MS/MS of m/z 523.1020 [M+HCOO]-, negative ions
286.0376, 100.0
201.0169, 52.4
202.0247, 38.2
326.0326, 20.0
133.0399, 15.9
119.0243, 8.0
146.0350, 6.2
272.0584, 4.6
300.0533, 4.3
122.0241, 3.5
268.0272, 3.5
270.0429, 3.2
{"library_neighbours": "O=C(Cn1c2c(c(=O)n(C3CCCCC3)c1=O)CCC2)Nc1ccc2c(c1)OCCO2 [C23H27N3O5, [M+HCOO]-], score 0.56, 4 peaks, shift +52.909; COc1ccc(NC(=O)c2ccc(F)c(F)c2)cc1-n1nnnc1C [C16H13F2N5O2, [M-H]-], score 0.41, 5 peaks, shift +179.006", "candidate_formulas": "C24H19ClN4O5 (-1.3 ppm), C25H22F4OS2 (-2.1 ppm), C19H27ClF4O3S2 (+2.4 ppm); 224 CHNOPSFCl formulas within 5 ppm", "formula": "C24H19ClN4O5", "precursor_ion": "C25H20ClN4O7-", "fragments": "326.0326 C16H9ClN3O3-, 300.0533 C15H11ClN3O2-, 286.0376 C14H9ClN3O2-, 272.0584 C14H11ClN3O-, 122.0241 C6H4NO2-", "smiles": "c1cc2c(cc1NC(=O)Cn1c(=O)n(Cc3ccc(Cl)cc3)c(=O)c3ncccc31)OCCO2", "instrument": "Orbitrap ID-X", "collision_energy": "60% (normalized)"}
